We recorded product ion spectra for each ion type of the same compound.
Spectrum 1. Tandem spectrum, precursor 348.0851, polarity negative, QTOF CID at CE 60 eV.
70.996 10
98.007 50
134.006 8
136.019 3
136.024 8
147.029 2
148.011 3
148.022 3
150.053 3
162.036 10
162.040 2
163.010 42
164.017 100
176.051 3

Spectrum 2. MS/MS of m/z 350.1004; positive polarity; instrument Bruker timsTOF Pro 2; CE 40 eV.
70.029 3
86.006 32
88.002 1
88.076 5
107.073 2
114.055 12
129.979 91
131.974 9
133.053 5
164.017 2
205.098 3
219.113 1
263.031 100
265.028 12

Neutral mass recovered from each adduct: 349.0924 from 348.0851 as [M-H]-, 349.0931 from 350.1004 as [M+H]+.
- Identify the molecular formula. C16H19N3O2S2
- What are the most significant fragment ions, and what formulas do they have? from the [M-H]- precursor, 164.017 C8H6NOS-, 163.010 C8H5NOS-, 136.024 C7H6NS-, 134.006 C7H4NS-, 98.007 C4H4NS-
- SMILES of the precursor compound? S(c1ccc(NC(=O)N2CCOCC2)c(C)c1)c1nc(C)cs1
